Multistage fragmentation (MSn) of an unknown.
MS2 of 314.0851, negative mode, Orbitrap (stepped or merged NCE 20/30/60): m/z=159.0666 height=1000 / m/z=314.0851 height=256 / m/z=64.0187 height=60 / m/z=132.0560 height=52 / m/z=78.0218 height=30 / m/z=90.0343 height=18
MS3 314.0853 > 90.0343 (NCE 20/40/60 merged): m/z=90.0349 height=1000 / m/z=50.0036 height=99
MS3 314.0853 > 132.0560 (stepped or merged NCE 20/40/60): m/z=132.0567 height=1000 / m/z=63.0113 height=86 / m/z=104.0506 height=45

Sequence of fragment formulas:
C15H10F2N5O- -(C9H6F2N4O)-> C6H4N-
Q: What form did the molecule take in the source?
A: [M-H]-
Q: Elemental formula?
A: C15H11F2N5O
Q: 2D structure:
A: O=C(Nc1ccc(F)c(F)c1)c1ccc2nnc(C3CC3)n2n1
